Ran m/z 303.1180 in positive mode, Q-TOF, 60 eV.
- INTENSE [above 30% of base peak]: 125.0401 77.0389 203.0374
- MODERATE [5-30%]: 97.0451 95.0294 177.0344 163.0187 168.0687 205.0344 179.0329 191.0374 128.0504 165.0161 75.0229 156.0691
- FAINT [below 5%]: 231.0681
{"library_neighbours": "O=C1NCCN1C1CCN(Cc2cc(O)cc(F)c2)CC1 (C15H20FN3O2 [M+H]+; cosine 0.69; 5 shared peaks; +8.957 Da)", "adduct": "[M+H]+", "neutral_mass": "302.1100", "formula": "C13H19FN2O3S", "diagnostic_ions": "77.0389 = phenyl", "rdbe": "5", "name": "N-ethyl-1-[(3-fluoro-5-hydroxyphenyl)methyl]pyrrolidine-3-sulfonamide", "smiles": "CCNS(=O)(=O)C1CCN(Cc2cc(O)cc(F)c2)C1"}
